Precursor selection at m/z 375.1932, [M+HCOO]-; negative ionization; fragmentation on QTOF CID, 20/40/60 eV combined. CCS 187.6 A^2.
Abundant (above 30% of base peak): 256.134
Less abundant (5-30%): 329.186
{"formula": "C19H26N2O3", "precursor_ion": "C20H27N2O5-", "smiles": "CNC(=O)CC1(O)CCCN(C(=O)c2ccc(C)c3c2CCC3)C1"}
